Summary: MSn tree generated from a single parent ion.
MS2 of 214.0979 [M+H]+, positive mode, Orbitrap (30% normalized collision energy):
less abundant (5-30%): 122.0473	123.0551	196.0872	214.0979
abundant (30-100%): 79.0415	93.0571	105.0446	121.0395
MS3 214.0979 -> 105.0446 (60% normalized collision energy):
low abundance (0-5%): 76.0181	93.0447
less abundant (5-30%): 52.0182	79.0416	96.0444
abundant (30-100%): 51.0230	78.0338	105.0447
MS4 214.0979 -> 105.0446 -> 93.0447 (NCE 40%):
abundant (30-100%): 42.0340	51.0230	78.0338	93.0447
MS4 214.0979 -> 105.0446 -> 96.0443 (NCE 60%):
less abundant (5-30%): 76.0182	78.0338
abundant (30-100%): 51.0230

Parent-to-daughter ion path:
C12H12N3O+ -(C6H7NO)-> C6H5N2+ -(C)-> C5H5N2+
formula	C12H11N3O
class	Pyridinecarboxylic acids and derivatives
smiles	O=C(NNc1ccccc1)c1ccncc1
